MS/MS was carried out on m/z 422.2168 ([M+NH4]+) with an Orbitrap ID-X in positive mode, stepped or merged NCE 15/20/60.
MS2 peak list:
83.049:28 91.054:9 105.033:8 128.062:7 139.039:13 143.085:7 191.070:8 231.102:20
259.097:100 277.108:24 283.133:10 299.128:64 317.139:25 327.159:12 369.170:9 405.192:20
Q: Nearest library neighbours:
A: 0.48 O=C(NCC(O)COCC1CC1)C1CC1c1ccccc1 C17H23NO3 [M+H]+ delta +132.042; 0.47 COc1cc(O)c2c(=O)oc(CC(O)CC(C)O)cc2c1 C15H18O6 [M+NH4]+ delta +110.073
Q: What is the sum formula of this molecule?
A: C22H28O7
Q: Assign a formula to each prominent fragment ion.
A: 317.139 C18H21O5+, 299.128 C18H19O4+, 277.108 C15H17O5+, 259.097 C15H15O4+, 83.049 C5H7O+
Q: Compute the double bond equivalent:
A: 9
Q: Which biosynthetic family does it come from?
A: Polyketides > Linear polyketides > Linear polyenes
Q: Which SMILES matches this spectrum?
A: COc1cc(=O)oc(C=CC=CC=CC2OC3OC(C)C(C)(O)C3(C)C2O)c1C
Q: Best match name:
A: Asteltoxin C
Q: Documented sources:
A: Pochonia bulbillosa
